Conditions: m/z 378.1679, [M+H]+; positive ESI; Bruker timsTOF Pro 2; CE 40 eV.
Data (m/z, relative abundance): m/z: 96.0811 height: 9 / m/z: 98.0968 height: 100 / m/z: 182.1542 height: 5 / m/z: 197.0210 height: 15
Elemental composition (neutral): C19H27N3OS2
Which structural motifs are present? amide, thioether, piperidine, thiophene, pyrimidine
Best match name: 1-{4-[({5,6-dimethylthieno[2,3-d]pyrimidin-4-yl}sulfanyl)methyl]piperidin-1-yl}-2,2-dimethylpropan-1-one
Resolved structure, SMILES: Cc1sc2ncnc(SCC3CCN(C(=O)C(C)(C)C)CC3)c2c1C
